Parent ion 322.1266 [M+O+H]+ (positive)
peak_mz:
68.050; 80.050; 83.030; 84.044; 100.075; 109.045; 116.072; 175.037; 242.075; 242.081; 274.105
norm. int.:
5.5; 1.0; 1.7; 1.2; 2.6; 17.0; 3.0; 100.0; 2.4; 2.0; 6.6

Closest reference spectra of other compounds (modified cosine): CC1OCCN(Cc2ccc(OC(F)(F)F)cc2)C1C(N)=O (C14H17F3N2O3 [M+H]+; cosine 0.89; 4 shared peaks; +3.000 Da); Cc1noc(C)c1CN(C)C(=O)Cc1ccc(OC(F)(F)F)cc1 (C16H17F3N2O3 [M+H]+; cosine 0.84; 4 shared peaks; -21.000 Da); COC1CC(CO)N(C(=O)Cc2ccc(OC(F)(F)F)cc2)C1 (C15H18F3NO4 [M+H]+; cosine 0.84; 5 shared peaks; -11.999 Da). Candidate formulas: C14H18F3NO3 (+1.7 ppm), C12H15F4N5 (-6.4 ppm), C17H23NS2 (-9.1 ppm); 34 CHNOPSFCl formulas within 10 ppm. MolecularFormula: C14H18F3NO3. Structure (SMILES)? COC1CC(CO)N(Cc2cccc(OC(F)(F)F)c2)C1. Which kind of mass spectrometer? Bruker timsTOF Pro 2. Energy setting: 40 eV. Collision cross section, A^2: 165.8.
